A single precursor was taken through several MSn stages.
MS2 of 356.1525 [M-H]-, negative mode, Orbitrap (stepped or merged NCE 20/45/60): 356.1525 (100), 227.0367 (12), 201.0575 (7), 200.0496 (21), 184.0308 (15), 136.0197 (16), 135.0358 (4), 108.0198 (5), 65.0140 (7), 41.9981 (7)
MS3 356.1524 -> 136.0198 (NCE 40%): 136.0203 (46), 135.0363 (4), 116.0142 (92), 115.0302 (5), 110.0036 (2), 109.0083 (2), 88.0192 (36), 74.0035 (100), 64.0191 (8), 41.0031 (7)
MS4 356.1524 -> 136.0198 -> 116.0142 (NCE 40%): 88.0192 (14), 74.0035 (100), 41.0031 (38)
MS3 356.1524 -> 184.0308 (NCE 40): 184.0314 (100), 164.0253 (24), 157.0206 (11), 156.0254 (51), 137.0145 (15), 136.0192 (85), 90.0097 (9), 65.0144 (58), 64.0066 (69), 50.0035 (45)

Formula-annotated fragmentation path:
C18H19FN5O2- -(C8H16N2O2)-> C10H3FN3-
formula: C18H20FN5O2
name: N-[1-(2-cyano-3-fluorophenyl)-1H-pyrazol-3-yl]-4-(2-hydroxyethyl)piperidine-1-carboxamide
smiles: N#Cc1c(F)cccc1-n1ccc(NC(=O)N2CCC(CCO)CC2)n1
